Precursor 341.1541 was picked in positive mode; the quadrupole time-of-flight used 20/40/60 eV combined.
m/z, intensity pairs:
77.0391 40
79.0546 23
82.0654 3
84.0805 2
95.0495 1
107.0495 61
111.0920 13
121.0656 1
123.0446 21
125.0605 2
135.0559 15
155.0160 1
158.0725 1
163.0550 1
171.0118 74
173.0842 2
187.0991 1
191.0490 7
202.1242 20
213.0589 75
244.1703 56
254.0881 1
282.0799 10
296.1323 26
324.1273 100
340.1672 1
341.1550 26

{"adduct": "[M+H]+", "neutral_mass": "340.1457", "fragments": "324.1273 C16H22NO4S+, 213.0589 C10H13O3S+, 171.0118 C7H7O3S+, 107.0495 C7H7O+, 77.0391 C6H5+", "neutral_losses": "H3N (ammonia) to 324.1273", "formula": "C16H24N2O4S", "groups": "amide; sulfonamide; benzene ring; pyrrolidine", "smiles": "N1(S(=O)(=O)c2ccc(OC(C)C)c(C)c2)CC(C)C(C(N)=O)C1", "name": "(3S,4S)-4-methyl-1-[3-methyl-4-(propan-2-yloxy)benzenesulfonyl]pyrrolidine-3-carboxamide"}
